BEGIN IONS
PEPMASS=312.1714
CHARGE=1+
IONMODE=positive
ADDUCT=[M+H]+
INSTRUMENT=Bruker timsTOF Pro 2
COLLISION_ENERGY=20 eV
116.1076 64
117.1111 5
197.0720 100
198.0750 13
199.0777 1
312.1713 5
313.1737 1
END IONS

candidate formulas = C18H21N3O2 (+2.4 ppm), C17H26ClNO2 (-3.5 ppm), C12H26ClN3O4 (+9.4 ppm); 24 CHNOPSFCl formulas within 10 ppm
formula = C18H21N3O2
rdbe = 10
smiles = c1(-c2ccccc2)cc(NC(=O)N2CCCC2CCO)ccn1
